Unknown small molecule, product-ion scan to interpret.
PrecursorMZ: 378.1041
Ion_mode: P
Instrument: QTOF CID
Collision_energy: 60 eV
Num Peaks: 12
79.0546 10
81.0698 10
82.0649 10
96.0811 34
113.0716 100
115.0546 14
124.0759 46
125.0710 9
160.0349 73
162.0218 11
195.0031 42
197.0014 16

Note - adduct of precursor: [M+H]+. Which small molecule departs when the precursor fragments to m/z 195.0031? C8H13N3O2. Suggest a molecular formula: C18H20ClN3O2S. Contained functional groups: lactam; urea; benzene ring; pyrrolidine; thiophene; aryl chloride. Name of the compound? N-[(5-chloro-3-methyl-1-benzothiophen-2-yl)methyl]-8-oxo-2,7-diazaspiro[4.4]nonane-2-carboxamide. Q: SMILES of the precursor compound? Cc1c(CNC(=O)N2CCC3(CNC(=O)C3)C2)sc2ccc(Cl)cc12.
